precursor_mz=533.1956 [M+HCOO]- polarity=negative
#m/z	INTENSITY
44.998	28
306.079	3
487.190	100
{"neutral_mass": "488.1972", "formula": "C26H25FN6O3", "fragments": "487.190 C26H24FN6O3-, 306.079 C16H9FN5O-", "groups": "amide; methoxy; benzene ring; pyrazole; aryl fluoride", "smiles": "COc1ccc(C(C)NC(=O)CCc2nnc3c4cc(-c5ccc(F)cc5)nn4ccn23)cc1OC", "instrument": "Orbitrap ID-X", "collision_energy": "20% (normalized)"}
